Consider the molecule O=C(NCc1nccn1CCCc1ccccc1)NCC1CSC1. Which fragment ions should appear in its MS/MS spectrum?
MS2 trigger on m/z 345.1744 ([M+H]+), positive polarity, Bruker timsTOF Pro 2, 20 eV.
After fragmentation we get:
199.124:65[C13H15N2+] 216.150:100[C13H18N3+] 242.129:56[C14H16N3O+] 345.175:67[C18H25N4OS+]
Collision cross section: 182.9
